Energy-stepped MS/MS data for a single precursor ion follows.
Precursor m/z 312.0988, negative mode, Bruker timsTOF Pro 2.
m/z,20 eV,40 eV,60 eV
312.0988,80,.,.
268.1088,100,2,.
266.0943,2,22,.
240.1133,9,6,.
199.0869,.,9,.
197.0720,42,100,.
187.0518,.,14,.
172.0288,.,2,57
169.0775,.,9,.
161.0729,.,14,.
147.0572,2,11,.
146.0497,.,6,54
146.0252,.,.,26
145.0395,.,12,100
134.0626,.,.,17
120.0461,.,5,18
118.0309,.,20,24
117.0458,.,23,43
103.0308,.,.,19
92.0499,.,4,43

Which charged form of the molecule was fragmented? [M-H]-
Chemical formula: C16H15N3O4
Candidate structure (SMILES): CC(NC(=O)c1ccc(NC(=O)c2ccccn2)cc1)C(=O)O
